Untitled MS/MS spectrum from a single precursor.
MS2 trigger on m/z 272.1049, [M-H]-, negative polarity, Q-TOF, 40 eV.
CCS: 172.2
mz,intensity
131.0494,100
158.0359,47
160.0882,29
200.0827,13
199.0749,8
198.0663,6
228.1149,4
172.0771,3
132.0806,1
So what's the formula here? C14H15N3O3. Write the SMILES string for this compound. CCn1cc2ccc(NC(=O)C3(C(=O)O)CC3)cc2n1.
